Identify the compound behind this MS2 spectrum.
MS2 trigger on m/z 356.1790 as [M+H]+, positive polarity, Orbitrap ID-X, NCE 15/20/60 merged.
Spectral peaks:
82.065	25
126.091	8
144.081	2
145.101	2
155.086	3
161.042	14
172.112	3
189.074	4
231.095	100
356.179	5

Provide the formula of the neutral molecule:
C20H25N3OS
Give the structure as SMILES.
Cc1sc(NC(=O)CCC2CCNC2)nc1-c1ccc2c(c1)CCC2
